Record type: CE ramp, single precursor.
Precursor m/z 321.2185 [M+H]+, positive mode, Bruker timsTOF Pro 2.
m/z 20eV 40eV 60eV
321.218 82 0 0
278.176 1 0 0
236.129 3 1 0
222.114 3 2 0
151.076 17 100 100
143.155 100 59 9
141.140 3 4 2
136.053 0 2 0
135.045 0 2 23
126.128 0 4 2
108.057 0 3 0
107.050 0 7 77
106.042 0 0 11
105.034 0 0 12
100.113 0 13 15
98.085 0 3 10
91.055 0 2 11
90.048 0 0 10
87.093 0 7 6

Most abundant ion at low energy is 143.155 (C8H19N2+); at high energy it is 151.076 (C9H11O2+).
FRAGMENTS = 151.076 C9H11O2+; 143.155 C8H19N2+; 135.045 C8H7O2+; 107.050 C7H7O+; 106.042 C7H6O+; 105.034 C7H5O+; 100.113 C6H14N+; 91.055 C7H7+
FORMULA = C18H28N2O3
SMILES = COc1ccc(CC(=O)N2CCN(C)CC2C(C)C)cc1OC
